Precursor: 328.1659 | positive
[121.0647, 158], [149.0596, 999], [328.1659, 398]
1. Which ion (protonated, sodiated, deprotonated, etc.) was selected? [M+H]+
2. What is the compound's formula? C18H21N3O3
3. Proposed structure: CCOc1ccccc1C(=O)N1CCN(C)c2nc(OC)ccc21
4. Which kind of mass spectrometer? Orbitrap ID-X
5. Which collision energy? NCE 20%
